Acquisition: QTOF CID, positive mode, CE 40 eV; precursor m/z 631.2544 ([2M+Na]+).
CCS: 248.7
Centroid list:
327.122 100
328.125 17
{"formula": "C18H16N4O", "precursor_ion": "C36H32N8NaO2+", "fragments": "327.122 C18H16N4NaO+"}
